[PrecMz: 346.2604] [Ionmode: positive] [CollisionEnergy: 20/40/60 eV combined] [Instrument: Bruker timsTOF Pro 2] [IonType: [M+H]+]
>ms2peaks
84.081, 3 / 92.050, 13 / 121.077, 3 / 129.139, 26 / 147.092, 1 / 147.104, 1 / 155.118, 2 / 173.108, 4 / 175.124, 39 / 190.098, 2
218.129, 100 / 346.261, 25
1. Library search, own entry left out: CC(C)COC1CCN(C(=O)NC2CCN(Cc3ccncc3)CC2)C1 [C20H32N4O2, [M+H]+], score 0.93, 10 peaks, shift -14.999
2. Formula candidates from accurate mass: C19H31N5O (+0.8 ppm), C18H36ClN3O (-4.5 ppm), C18H35NO5 (+4.6 ppm), C19H36FNOS (+8.6 ppm); 9 CHNOPSFCl formulas within 10 ppm
3. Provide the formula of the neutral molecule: C19H31N5O
4. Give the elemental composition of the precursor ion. C19H32N5O+
5. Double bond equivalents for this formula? 7
6. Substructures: tertiary amine, urea, pyridine, piperidine, pyrrolidine
7. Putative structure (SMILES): c1cnccc1CN1CCC(NC(=O)N2CCC(CN(C)C)C2)CC1
8. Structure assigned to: 3-[(dimethylamino)methyl]-N-{1-[(pyridin-4-yl)methyl]piperidin-4-yl}pyrrolidine-1-carboxamide
